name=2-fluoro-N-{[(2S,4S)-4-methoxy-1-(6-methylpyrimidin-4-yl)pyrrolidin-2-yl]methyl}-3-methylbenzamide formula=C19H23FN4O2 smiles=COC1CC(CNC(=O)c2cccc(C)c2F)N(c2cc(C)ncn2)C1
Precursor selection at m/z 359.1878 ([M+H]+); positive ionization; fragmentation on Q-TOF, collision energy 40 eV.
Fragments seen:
93.046 | 3; 97.066 | 3 <C6H9O+>; 107.061 | 2; 109.046 | 5 <C7H6F+>; 110.072 | 2; 122.072 | 3 <C6H8N3+>; 134.072 | 28; 137.040 | 100 <C8H6FO+>; 147.092 | 3 <C9H11N2+>; 166.098 | 17; 174.103 | 89; 206.129 | 43; 359.189 | 3 <C19H24FN4O2+>.
Ion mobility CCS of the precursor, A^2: 186.0
